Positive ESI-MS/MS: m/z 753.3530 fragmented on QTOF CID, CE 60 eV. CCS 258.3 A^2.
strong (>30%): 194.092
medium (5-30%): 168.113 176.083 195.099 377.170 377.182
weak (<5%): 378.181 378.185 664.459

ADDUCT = [2M+H]+
FORMULA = C16H23F3N4O3
NAME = 3-[1-methyl-3-(oxolan-2-yl)-1H-pyrazol-5-yl]-1-[1,1,1-trifluoro-3-(oxolan-2-yl)propan-2-yl]urea
SMILES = Cn1nc(C2CCCO2)cc1NC(=O)NC(CC1CCCO1)C(F)(F)F
